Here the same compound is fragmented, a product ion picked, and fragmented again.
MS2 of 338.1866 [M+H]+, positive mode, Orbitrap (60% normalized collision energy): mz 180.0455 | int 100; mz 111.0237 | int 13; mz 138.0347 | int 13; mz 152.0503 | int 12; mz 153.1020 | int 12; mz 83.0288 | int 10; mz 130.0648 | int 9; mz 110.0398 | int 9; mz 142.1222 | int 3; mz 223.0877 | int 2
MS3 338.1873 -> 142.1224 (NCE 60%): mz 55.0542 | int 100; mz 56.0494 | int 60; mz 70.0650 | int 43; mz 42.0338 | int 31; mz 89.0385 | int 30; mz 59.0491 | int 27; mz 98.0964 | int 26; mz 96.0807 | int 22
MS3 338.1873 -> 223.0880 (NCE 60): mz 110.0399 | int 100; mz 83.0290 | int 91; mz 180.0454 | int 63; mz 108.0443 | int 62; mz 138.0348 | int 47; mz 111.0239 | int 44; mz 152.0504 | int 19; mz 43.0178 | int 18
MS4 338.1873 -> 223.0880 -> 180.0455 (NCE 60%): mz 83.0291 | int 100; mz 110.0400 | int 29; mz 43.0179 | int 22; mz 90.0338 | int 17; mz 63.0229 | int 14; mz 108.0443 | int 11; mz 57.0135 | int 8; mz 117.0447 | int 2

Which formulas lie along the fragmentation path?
C17H25FN3O3+ -(C9H9FN2O2)-> C8H16NO+
C17H25FN3O3+ -(C6H13NO)-> C11H12FN2O2+ -(C2H5N)-> C9H7FNO2+
{"formula": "C17H24FN3O3", "smiles": "CCC(CO)N1CCN(C(=O)c2cc(NC(C)=O)ccc2F)CC1"}
